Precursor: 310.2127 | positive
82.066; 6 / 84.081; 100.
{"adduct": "[M+H]+", "neutral_mass": "309.2052", "formula": "C16H27N3O3", "fragments": "84.081 C5H10N+; 82.066 C5H8N+", "smiles": "COC(C(=O)N1CCN(C(=O)C2CCCN2C)CC1)C1CC1", "instrument": "Bruker timsTOF Pro 2", "collision_energy": "40 eV"}
